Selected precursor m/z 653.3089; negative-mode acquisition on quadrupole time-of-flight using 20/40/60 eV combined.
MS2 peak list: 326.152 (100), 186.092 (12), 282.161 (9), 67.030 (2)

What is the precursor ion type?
[2M-H]-
Determine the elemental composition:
C18H21N3O3
Which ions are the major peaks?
326.152 C18H20N3O3-; 282.161 C17H20N3O-; 186.092 C12H12NO-
Structure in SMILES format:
CCn1nccc1C(=O)N1CCC(c2ccccc2C(=O)O)CC1
